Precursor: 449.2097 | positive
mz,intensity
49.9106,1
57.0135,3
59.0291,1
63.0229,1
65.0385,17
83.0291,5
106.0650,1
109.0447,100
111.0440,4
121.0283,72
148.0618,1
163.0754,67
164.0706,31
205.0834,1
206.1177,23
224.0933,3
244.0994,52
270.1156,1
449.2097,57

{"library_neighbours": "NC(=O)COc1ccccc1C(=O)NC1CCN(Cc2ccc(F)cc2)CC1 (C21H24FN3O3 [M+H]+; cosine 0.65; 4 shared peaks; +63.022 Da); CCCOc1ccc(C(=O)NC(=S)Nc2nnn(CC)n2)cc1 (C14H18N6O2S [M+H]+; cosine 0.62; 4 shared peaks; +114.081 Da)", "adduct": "[M+H]+", "formula": "C24H25FN6O2", "fragments": "244.0994 C12H11FN5+; 224.0933 C12H10N5+; 206.1177 C12H16NO2+; 164.0706 C9H10NO2+; 163.0754 C10H11O2+; 121.0283 C7H5O2+; 109.0447 C7H6F+; 65.0385 C5H5+", "diagnostic_ions": "109.0447 = fluorobenzyl", "smiles": "CC(C)Oc1ccc(C(=O)NCCn2ncc3c(NCc4ccc(F)cc4)ncnc32)cc1", "instrument": "Orbitrap ID-X, MSn scans merged into one pseudo-MS2", "collision_energy": "stepped or merged NCE 20/30/40/60"}
